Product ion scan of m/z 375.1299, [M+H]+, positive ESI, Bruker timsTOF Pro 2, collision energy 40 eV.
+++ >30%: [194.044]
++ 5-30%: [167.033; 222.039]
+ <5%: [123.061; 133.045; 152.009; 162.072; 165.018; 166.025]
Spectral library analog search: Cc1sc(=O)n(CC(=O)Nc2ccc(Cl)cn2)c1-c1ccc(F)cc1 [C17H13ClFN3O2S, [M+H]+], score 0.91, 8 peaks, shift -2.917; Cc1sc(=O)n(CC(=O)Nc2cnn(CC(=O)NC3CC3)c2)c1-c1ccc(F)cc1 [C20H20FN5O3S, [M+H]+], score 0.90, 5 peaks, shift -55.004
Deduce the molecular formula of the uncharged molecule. C18H19FN4O2S
Determine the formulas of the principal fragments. 222.039 C11H9FNOS+; 194.044 C10H9FNS+
Structure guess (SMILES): CCc1nn(C)cc1NC(=O)Cn1c(-c2ccc(F)cc2)c(C)sc1=O
